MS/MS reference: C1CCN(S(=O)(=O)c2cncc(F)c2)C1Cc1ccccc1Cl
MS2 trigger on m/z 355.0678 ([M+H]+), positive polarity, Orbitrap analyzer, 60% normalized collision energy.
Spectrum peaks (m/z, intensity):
**5 to 30%** 158.096 [C11H12N+],147.055,125.015 [C7H6Cl+],124.039,115.054 [C9H7+],114.035,86.040,67.054 [C5H7+],60.044,55.054 [C4H7+]
**over 30%** 194.073 [C11H13ClN+],151.031 [C9H8Cl+],98.040 [C5H5FN+],72.044,69.070 [C5H9+],44.049 [C2H6N+]
